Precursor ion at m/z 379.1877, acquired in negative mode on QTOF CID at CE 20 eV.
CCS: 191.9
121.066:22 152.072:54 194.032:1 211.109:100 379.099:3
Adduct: [M+HCOO]-
Neutral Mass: 334.1893
Formula: C18H26N2O4
Smiles: Cc1cccc(C)c1OCCC(=O)N1CCCC(O)(CC(N)=O)C1
Name: 2-{1-[3-(2,6-dimethylphenoxy)propanoyl]-3-hydroxypiperidin-3-yl}acetamide
